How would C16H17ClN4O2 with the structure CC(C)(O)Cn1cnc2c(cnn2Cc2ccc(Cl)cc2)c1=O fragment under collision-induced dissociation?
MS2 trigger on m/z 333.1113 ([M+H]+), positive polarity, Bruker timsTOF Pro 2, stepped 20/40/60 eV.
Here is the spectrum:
strong (>30%): 125.016
medium (5-30%): 89.039 315.102 333.112
weak (<5%): 99.000
CCS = 180.7
